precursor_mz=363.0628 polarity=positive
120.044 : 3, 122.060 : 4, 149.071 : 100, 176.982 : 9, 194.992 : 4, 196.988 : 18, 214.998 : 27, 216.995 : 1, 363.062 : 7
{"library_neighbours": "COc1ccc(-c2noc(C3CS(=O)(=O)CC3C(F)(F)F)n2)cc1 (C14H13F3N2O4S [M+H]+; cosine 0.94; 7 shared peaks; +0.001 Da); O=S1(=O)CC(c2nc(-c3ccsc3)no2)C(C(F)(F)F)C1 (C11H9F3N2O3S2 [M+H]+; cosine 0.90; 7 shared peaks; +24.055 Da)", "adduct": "[M+H]+", "neutral_mass": "362.0548", "formula": "C14H13F3N2O4S", "fragments": "149.071 C8H9N2O+", "smiles": "COc1ccccc1-c1noc(C2CS(=O)(=O)CC2C(F)(F)F)n1", "instrument": "Bruker timsTOF Pro 2", "collision_energy": "20 eV", "ccs": "170.1"}
